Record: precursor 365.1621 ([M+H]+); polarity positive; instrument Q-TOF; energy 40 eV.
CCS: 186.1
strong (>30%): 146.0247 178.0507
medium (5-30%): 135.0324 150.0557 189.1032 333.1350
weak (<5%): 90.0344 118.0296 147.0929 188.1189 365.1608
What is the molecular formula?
C20H20N4O3
Output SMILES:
COC(=O)Nc1cccc(C(=O)Nc2cc(C)nn2-c2ccc(C)cc2)c1
Compound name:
methyl N-(3-{[3-methyl-1-(4-methylphenyl)-1H-pyrazol-5-yl]carbamoyl}phenyl)carbamate
